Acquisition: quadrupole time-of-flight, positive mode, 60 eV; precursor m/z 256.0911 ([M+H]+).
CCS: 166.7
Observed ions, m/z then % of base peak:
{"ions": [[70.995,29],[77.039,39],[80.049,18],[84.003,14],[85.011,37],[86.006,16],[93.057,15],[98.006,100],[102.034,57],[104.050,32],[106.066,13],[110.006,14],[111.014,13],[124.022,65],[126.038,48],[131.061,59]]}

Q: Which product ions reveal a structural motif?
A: 77.039 = phenyl
Q: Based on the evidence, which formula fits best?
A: C14H13N3S
Q: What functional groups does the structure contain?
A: aniline nitrogen; nitrile; benzene ring; thiazole
Q: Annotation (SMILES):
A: N#Cc1ccc(NCc2cnc(C3CC3)s2)cc1
